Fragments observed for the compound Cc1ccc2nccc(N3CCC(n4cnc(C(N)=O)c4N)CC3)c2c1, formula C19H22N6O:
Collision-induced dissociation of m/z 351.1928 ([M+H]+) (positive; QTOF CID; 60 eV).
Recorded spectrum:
m/e = 252.1500,225.1382,210.1143,209.1078,185.1066,183.0922,182.0846,171.0923,170.0838,169.0763,168.0679,159.0914,157.0771,156.0686,143.0734,129.0581
RelativeIntensity = 8,16,11,6,5,37,5,100,8,12,5,6,16,71,4,5
CCS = 183.3
